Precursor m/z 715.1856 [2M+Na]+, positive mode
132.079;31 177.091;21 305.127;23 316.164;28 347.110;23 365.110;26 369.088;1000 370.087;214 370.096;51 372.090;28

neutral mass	346.0987
formula	C17H18N2O4S
fragments	369.088 C17H18N2NaO4S+
groups	ester; methoxy; sulfonamide; benzene ring; pyridine
smiles	COC(=O)c1ccc(S(=O)(=O)NCC2(c3ccccc3)CC2)cn1
instrument	Bruker timsTOF Pro 2
collision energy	60 eV
ccs	244.2
